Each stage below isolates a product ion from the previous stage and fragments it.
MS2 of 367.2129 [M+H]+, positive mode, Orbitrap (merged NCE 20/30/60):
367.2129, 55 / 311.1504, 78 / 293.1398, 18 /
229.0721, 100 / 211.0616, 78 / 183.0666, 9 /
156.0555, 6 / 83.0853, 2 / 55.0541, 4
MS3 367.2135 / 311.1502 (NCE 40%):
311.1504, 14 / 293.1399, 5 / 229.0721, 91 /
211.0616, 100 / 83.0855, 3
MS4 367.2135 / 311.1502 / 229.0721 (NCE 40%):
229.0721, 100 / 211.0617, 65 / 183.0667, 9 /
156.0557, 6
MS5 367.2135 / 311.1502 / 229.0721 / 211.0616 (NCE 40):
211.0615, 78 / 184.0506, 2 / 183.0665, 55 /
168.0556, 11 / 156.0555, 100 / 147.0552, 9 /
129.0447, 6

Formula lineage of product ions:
C21H27N4O2+, minus C4H8 gives C17H19N4O2+, minus C6H10 gives C11H9N4O2+, minus H2O gives C11H7N4O+
{"formula": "C21H26N4O2", "smiles": "CCC(C)OC(=O)c1c(N)n(C2CCCCC2)c2nc3ccccc3nc12", "name": "butan-2-yl 2-amino-1-cyclohexylpyrrolo[3,2-b]quinoxaline-3-carboxylate"}
